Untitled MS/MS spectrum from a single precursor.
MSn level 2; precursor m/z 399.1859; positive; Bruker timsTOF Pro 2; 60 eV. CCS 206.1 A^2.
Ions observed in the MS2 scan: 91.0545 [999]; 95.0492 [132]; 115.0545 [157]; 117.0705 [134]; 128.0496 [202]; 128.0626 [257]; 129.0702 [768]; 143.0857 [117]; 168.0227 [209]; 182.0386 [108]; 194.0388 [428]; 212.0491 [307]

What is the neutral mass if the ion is [M+H]+? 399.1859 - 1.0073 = 398.1786 Da.
How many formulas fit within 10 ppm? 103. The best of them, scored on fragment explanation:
C18H27FN4O3S -0.4 ppm, 100%
C21H26N4O2S +2.5 ppm, 100%
C20H28ClFN2O3 +3.5 ppm, 100%
Rather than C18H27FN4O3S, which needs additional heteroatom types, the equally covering C21H26N4O2S is selected (+2.5 ppm, RDBE 11).
Explaining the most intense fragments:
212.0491 C8H10N3O2S+, loss of C13H17N
194.0388 C8H8N3OS+, loss of C13H19NO
129.0702 C10H9+, loss of C11H18N4O2S
128.0626 C10H8+, loss of C11H19N4O2S
91.0545 C7H7+, loss of C14H20N4O2S; benzyl/tropylium
Fragment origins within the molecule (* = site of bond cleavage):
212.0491 *C(=O)Nc1nnc(C2CCOCC2)s1
91.0545 *C(*)c1ccccc1
Hence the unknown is O=C(Nc1nnc(C2CCOCC2)s1)N1CC(c2ccccc2)C2(CCC2)C1, corresponding to C21H26N4O2S.
Isomers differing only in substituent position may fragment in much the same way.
